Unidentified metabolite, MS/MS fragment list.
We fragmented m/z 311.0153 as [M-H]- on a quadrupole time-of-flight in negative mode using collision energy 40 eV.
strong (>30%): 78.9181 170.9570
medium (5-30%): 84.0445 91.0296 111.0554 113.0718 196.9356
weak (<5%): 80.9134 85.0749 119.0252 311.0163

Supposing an [M-H]- ion, M works out to 311.0153 + 1.0073 = 312.0226 Da.
Allowing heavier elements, C11H13BrN4O2 fits at +1.2 ppm (RDBE 7).
Annotated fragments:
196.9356 C6H2BrN2O-, loss of C5H10N2O
170.9570 C5H4BrN2-, loss of C6H8N2O2
113.0718 C5H9N2O-, loss of C6H3BrN2O
111.0554 C5H7N2O-, loss of C6H5BrN2O
91.0296 C5H3N2-, loss of C6H9BrN2O2
84.0445 C4H6NO-, loss of C7H6BrN3O
78.9181 Br-, loss of C11H12N4O2; bromide
Structural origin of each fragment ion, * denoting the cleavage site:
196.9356 *C(=O)Nc1ccncc1Br
170.9570 *Nc1ccncc1Br
113.0718 *N1CCNC(=O)C1C
111.0554 *N1CCNC(=O)C1C
Correct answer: CC1C(=O)NCCN1C(=O)Nc1ccncc1Br with formula C11H13BrN4O2
